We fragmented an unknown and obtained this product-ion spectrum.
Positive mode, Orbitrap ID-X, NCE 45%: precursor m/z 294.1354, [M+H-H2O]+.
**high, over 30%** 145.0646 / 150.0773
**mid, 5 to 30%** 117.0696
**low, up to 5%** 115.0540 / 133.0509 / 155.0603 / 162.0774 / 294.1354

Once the [M+H-H2O]+ adduct is accounted for, M = 294.1354 + 17.0033 = 311.1387 Da.
A 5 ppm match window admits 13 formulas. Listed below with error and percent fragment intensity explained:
C8H19ClFN9O +0.6 ppm, 49%
C16H17N5O2 +1.5 ppm, 100%
C13H18FN5O3 -2.2 ppm, 100%
C14H22N3O3P -3.8 ppm, 49%
Tie-break: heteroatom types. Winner C16H17N5O2 (+1.5 ppm, RDBE 11); runner-up C13H18FN5O3 needs more element kinds.
Going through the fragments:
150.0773 C6H8N5+, loss of C10H8O
145.0646 C10H9O+, loss of C6H7N5
117.0696 C9H9+, loss of C7H7N5O
115.0540 C9H7+, loss of C7H9N5O
Likely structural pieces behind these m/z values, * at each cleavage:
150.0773 *Nc1ncnc2c1ncn2C
145.0646 *CC1(*)CCOc2ccccc21
Annotation: c1ccc2c(c1)C(O)(CNc1ncnc3c1ncn3C)CCO2, C16H17N5O2
